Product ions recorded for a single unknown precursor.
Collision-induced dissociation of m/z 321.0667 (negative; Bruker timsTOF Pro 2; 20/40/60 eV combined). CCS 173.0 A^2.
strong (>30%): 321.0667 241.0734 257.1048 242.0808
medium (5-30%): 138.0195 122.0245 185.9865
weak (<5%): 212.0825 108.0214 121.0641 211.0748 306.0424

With [M-H]- as the ion type, we get M = 321.0667 + 1.0073 = 322.0740.
Mass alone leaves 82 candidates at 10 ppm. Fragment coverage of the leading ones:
C13H14N4O4S +1.2 ppm, 100%
C7H20Cl2N6O2S -1.8 ppm, 93%
C10H15FN4O5S -2.3 ppm, 100%
C9H21F2N2O2PS2 -3.2 ppm, 94%
C8H15ClN8O2S +3.9 ppm, 100%
Coverage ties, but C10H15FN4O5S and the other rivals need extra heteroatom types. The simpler C13H14N4O4S is right (+1.2 ppm; RDBE 9).
Fragment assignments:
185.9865 C6H4NO4S-, loss of C7H9N3
122.0245 C6H4NO2-, loss of C7H9N3O2S
Structural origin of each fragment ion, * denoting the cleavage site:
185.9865 *S(=O)(=O)c1ccc([N+](=O)[O-])cc1
122.0245 *c1ccc([N+](=O)[O-])cc1
The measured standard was N-[6-(dimethylamino)pyridin-3-yl]-4-nitrobenzene-1-sulfonamide (C13H14N4O4S), SMILES CN(C)c1ccc(NS(=O)(=O)c2ccc([N+](=O)[O-])cc2)cn1.
